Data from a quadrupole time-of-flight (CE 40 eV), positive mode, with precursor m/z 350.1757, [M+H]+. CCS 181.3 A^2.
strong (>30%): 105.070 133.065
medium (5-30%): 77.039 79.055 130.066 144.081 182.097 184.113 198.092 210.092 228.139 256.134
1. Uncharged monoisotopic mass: 349.1678
2. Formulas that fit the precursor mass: C14H25ClFN5O2 (+1.0 ppm), C22H23NO3 (+1.8 ppm), C9H26Cl2FN9 (+3.4 ppm), C17H32ClNS2 (+5.6 ppm); 45 CHNOPSFCl formulas within 10 ppm
3. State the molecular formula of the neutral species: C22H23NO3
4. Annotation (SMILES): O=C(N1CC2(CCOCC2)c2ccccc21)C1(Oc2ccccc2)CC1
